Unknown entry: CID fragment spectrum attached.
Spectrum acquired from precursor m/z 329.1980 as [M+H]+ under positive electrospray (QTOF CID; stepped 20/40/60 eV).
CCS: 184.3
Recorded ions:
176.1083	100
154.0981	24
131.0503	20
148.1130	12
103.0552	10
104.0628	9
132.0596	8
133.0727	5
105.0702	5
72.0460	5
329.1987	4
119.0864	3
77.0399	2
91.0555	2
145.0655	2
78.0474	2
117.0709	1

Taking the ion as [M+H]+, the neutral mass is 329.1980 - 1.0073 = 328.1907 Da.
formula_candidates=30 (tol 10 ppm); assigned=C18H24N4O2; error=+2.4 ppm; rdbe=9
Annotated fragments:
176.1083 C11H14NO+, loss of C7H11N3O
154.0981 C7H12N3O+, loss of C11H13NO
148.1130 C10H14N+, loss of C8H11N3O2
131.0503 C9H7O+, loss of C9H18N4O
103.0552 C8H7+, loss of C10H18N4O2
Substructures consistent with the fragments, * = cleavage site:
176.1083 *C(C)c1ccc(C(=O)N(C)C)cc1
154.0981 *NC1CC(O)C1n1cccn1
131.0503 *C(=O)c1ccc(C(*)C)cc1
103.0552 *c1ccc(C(*)C)cc1
What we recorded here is 4-(1-{[(1S,2R,3R)-3-hydroxy-2-(1H-pyrazol-1-yl)cyclobutyl]amino}ethyl)-N,N-dimethylbenzamide, with formula C18H24N4O2 and SMILES CC(NC1CC(O)C1n1cccn1)c1ccc(C(=O)N(C)C)cc1.
Any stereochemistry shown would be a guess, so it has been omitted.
